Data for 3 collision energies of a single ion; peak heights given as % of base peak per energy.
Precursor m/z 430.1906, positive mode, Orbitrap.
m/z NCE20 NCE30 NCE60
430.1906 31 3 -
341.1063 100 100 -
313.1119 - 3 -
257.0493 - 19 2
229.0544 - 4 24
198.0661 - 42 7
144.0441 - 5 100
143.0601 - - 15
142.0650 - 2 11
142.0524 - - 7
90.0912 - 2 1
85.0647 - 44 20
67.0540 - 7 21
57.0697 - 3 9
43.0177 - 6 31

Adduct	[M+H]+
Fragments	341.1063 C17H17N4O2S+; 257.0493 C12H9N4OS+; 229.0544 C11H9N4S+; 85.0647 C5H9O+; 67.0540 C5H7+; 43.0177 C2H3O+
Formula	C21H27N5O3S
Smiles	COCCCNC(=O)CSc1nnc(-c2c[nH]c3ccccc23)n1CC1CCCO1
